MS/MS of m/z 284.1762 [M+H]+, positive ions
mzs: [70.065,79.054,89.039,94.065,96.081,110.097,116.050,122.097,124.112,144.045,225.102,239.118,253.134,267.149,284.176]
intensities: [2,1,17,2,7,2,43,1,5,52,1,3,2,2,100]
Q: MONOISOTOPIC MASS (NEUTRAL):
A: 283.1685
Q: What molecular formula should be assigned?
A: C17H21N3O
Q: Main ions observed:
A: 144.045 C9H6NO+, 116.050 C8H6N+, 89.039 C7H5+
Q: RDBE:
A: 9
Q: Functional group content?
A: amide, tertiary amine, nitrile, benzene ring, piperidine, pyrrolidine
Q: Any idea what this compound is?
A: 2-(3-{6-methyl-octahydro-1H-pyrrolo[2,3-c]pyridine-1-carbonyl}phenyl)acetonitrile
Q: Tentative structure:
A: CN1CCC2CCN(C(=O)c3cccc(CC#N)c3)C2C1
Q: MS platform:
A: Bruker timsTOF Pro 2
Q: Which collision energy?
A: stepped 20/40/60 eV
Q: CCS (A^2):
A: 170.8
